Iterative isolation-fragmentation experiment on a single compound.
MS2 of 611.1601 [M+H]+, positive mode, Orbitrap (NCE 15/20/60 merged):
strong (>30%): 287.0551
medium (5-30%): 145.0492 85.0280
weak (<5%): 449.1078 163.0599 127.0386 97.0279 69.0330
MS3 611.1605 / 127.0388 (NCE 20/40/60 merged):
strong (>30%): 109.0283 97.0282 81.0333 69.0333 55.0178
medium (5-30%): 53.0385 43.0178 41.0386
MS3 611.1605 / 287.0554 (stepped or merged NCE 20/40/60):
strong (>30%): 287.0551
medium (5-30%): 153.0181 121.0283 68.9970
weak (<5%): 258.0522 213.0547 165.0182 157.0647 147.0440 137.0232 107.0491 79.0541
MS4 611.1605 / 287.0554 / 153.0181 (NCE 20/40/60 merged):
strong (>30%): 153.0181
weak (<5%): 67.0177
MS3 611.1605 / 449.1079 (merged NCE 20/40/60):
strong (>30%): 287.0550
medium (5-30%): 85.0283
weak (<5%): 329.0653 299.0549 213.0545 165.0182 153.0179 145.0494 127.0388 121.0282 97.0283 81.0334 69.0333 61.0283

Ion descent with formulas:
C27H31O16+, minus C21H24O13 gives C6H7O3+
C27H31O16+, minus C12H20O10 gives C15H11O6+, minus C8H6O2 gives C7H5O4+
C27H31O16+, minus C6H10O5 gives C21H21O11+
Neutral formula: C27H30O16
Class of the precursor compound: Phenylpropanoids and polyketides / Flavonoids
Q: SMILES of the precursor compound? c1cc(-c2oc3cc(O)cc(O)c3c(=O)c2OC2OC(COC3OC(CO)C(O)C(O)C3O)C(O)C(O)C2O)ccc1O
What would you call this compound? Kaempferol 3-O-gentiobioside
